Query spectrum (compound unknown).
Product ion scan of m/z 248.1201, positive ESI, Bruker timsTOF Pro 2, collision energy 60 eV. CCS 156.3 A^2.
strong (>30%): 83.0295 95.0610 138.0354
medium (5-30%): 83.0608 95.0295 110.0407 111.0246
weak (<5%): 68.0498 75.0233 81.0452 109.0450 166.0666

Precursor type [M+H]+; M(neutral) = 248.1201 - 1.0073 = 247.1128 Da.
Elemental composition C13H14FN3O (+3.0 ppm, RDBE 8), picked from 11 formulas within 10 ppm.
Top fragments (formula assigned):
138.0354 C7H5FNO+, loss of C6H10N2
111.0246 C6H4FO+, loss of C7H11N3
110.0407 C6H5FN+, loss of C7H10N2O
95.0295 C6H4F+, loss of C7H11N3O
83.0608 C4H7N2+, loss of C9H8FNO
83.0295 C5H4F+, loss of C8H11N3O
75.0233 C6H3+, loss of C7H12FN3O
Substructures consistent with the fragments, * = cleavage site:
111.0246 *Oc1ccc(F)cc1*
95.0295 *c1ccc(F)cc1*
83.0608 *c1ccnn1C
These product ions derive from Cn1nccc1CN1CCOc2ccc(F)cc21, molecular formula C13H14FN3O.
